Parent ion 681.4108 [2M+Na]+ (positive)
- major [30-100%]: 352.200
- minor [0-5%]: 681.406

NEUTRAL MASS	329.2103
FORMULA	C19H27N3O2
FRAGMENTS	352.200 C19H27N3NaO2+
RDBE	8
INSTRUMENT	Bruker timsTOF Pro 2
COLLISION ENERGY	20 eV
CCS	259.5
